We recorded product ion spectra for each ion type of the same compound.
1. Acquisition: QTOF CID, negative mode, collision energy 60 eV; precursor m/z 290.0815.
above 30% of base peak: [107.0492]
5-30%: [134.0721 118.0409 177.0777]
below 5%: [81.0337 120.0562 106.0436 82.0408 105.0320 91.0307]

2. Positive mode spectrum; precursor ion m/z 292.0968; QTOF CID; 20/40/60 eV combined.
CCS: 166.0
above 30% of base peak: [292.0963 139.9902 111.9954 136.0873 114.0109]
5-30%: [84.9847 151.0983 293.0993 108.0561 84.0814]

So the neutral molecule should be 291.0888 from 290.0815 as [M-H]-, 291.0895 from 292.0968 as [M+H]+.
Q: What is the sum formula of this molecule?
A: C13H14ClN5O
Q: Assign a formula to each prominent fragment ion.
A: from the [M-H]- precursor, 177.0777 C8H9N4O-, 134.0721 C7H8N3-, 120.0562 C6H6N3-, 118.0409 C6H4N3-, 81.0337 C5H5O-
Q: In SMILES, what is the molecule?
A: O=C(c1ccncc1Cl)N1CCCCC1c1nc[nH]n1
